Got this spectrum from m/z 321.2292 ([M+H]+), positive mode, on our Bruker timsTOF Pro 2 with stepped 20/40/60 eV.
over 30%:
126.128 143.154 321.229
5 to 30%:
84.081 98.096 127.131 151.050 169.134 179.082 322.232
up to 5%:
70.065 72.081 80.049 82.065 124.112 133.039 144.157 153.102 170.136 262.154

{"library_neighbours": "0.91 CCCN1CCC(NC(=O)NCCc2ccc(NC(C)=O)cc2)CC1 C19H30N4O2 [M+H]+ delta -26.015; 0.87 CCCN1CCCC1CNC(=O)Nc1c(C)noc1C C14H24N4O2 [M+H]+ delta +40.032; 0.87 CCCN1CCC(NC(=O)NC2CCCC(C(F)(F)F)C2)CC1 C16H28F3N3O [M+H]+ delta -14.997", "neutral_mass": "320.2212", "formula": "C17H28N4O2", "fragments": "179.082 C9H11N2O2+, 169.134 C9H17N2O+, 151.050 C7H7N2O2+, 143.154 C8H19N2+, 126.128 C8H16N+, 98.096 C6H12N+, 84.081 C5H10N+, 72.081 C4H10N+", "diagnostic_ions": "84.081 = tetrahydropyridinium (piperidine type)", "groups": "tertiary amine, urea, pyridine, piperidine", "smiles": "CCCN1CCC(NC(=O)NCc2ccnc(OCC)c2)CC1", "name": "1-[(2-ethoxypyridin-4-yl)methyl]-3-(1-propylpiperidin-4-yl)urea"}
